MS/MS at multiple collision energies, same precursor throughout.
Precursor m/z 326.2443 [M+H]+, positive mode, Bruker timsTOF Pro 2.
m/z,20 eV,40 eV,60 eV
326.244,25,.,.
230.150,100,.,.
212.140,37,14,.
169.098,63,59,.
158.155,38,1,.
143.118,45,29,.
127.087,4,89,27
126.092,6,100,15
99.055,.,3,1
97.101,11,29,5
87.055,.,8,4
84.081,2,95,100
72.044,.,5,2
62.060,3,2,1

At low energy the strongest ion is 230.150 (C10H20N3O3+), but at high energy 84.081 (C5H10N+) outgrows it.
Write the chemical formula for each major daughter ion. 230.150 C10H20N3O3+, 212.140 C10H18N3O2+, 169.098 C8H13N2O2+, 158.155 C9H20NO+, 143.118 C7H15N2O+, 127.087 C6H11N2O+, 126.092 C7H12NO+, 97.101 C7H13+
Formula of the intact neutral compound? C17H31N3O3
Canonical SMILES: CC(=O)N1CCC(NC(=O)NCCOC2CCCCC2C)CC1
